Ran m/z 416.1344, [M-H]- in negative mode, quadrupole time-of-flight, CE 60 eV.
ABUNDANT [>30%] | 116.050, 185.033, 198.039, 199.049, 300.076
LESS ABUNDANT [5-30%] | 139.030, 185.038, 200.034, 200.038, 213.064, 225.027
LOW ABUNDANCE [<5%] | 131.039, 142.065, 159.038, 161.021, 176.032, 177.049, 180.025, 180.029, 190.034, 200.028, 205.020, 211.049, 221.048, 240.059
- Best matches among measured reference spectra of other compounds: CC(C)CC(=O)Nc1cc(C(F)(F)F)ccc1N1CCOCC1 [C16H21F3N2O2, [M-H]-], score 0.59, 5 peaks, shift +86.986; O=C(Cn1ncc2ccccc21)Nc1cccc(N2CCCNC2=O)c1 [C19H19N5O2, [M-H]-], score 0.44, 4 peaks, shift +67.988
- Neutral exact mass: 417.1413
- Top-ranked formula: C20H18F3N5O2
- Which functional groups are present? amide, aniline nitrogen, benzene ring, morpholine, trifluoromethyl
- Compound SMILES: O=C(Nc1cc(C(F)(F)F)ccc1N1CCOCC1)c1cn(-c2ccccc2)nn1
- What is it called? N-[2-(morpholin-4-yl)-5-(trifluoromethyl)phenyl]-1-phenyl-1H-1,2,3-triazole-4-carboxamide
